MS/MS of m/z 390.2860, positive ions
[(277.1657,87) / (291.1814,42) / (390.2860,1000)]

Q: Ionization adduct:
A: [M+H]+
Q: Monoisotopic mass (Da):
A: 389.2791
Q: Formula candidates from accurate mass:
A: C21H35N5O2 (-0.9 ppm), C16H36ClN9 (+1.3 ppm), C20H39NO6 (+2.5 ppm), C18H36FN5O3 (-3.8 ppm); 6 CHNOPSFCl formulas within 5 ppm
Q: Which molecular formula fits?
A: C21H35N5O2
Q: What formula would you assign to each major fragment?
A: 291.1814 C15H23N4O2+; 277.1657 C14H21N4O2+
Q: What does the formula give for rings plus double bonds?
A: 7
Q: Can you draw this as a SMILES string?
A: COc1nccc(N2CCC(CC(=O)NCCCN3CCC(C)CC3)CC2)n1
Q: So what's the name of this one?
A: 2-[1-(2-METHOXYPYRIMIDIN-4-YL)PIPERIDIN-4-YL]-N-[3-(4-METHYLPIPERIDIN-1-YL)PROPYL]ACETAMIDE
Q: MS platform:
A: Orbitrap ID-X
Q: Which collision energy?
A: NCE 20
